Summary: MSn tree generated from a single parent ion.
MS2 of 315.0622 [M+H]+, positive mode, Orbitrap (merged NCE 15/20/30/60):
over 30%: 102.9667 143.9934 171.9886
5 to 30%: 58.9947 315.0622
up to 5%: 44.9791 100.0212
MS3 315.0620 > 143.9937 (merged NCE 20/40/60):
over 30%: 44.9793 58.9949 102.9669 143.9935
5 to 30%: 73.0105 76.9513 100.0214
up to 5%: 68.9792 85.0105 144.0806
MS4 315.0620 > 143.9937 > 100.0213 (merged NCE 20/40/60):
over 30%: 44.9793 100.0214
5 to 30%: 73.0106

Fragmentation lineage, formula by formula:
C16H15N2OS2+ -(C11H9NO)-> C5H6NS2+ -(CS)-> C4H6NS+
What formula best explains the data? C16H14N2OS2. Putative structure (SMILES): Cc1csc(SCC(=O)Nc2ccc3ccccc3c2)n1.
